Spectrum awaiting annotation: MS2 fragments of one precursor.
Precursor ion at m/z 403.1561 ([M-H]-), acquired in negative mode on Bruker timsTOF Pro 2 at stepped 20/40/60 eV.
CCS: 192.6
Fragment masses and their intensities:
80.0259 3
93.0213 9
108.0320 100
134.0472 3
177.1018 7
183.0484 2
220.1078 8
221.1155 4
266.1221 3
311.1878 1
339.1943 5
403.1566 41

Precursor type [M-H]-; M(neutral) = 403.1561 + 1.0073 = 404.1634 Da.
Entry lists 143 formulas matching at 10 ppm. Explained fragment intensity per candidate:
C18H24N6O3S +0.8 ppm, 100%
C18H22ClFN8 -1.5 ppm, 96%
C15H25FN6O4S -2.0 ppm, 100%
C14H28F3N4O2PS +2.7 ppm, 100%
Equal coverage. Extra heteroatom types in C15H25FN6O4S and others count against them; C18H24N6O3S stands (+0.8 ppm, RDBE 10).
Peak-by-peak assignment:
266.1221 C14H20NO2S-, loss of C4H3N5O
221.1155 C9H13N6O-, loss of C9H10O2S
134.0472 C5H4N5-, loss of C13H19NO3S
108.0320 C3H2N5-, loss of C15H21NO3S
Our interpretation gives N-{3-methyl-1-[3-(4H-1,2,4-triazol-3-yl)-1,2,4-oxadiazol-5-yl]butyl}-4-(propan-2-yl)benzene-1-sulfonamide (C18H24N6O3S): CC(C)CC(NS(=O)(=O)c1ccc(C(C)C)cc1)c1nc(-c2nnc[nH]2)no1
